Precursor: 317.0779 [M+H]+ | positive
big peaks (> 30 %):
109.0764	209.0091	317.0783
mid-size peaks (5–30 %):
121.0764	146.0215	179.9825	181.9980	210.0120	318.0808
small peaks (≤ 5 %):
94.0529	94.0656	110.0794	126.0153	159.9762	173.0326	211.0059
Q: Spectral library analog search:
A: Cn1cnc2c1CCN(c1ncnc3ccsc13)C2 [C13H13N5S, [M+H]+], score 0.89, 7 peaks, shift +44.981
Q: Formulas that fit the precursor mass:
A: C13H12ClF3N4 (+1.2 ppm), C10H13ClN6O4 (+6.1 ppm), C12H13F5O4 (-8.8 ppm); 75 CHNOPSFCl formulas within 10 ppm
Q: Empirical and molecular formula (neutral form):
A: C13H12ClF3N4
Q: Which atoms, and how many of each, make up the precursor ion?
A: C13H13ClF3N4+
Q: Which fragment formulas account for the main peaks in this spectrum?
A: 209.0091 C7H5ClF3N2+; 181.9980 C6H4ClF3N+; 179.9825 C6H2ClF3N+; 159.9762 C6HClF2N+; 146.0215 C6H3F3N+; 121.0764 C7H9N2+; 109.0764 C6H9N2+; 94.0529 C5H6N2+
Q: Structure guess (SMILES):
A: Cn1cnc2c1CCN(c1ncc(C(F)(F)F)cc1Cl)C2
Q: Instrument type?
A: Bruker timsTOF Pro 2
Q: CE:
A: stepped 20/40/60 eV
Q: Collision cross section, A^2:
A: 169.4
